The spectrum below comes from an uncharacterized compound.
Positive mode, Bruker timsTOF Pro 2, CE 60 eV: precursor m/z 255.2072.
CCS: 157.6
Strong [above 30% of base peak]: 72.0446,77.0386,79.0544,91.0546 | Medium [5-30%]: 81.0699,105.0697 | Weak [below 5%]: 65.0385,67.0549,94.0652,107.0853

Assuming [M+H]+, what neutral mass results? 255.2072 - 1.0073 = 254.1999 Da.
2 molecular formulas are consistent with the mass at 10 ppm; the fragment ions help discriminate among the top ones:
C14H26N2O2 +1.9 ppm, 67%
C7H23FN8O +8.0 ppm, 3%
The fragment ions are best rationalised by C14H26N2O2 (delta +1.9 ppm, RDBE 3).
My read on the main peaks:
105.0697 C8H9+, loss of C6H18N2O2
91.0546 C7H7+, loss of C7H20N2O2
81.0699 C6H9+, loss of C8H18N2O2
79.0544 C6H7+, loss of C8H20N2O2
77.0386 C6H5+, loss of C8H22N2O2
72.0446 C3H6NO+, loss of C11H21NO
65.0385 C5H5+, loss of C9H22N2O2
Annotated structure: 1-{3-ethoxyspiro[3.4]octan-1-yl}-1,3,3-trimethylurea (C14H26N2O2), CCOC1CC(N(C)C(=O)N(C)C)C12CCCC2
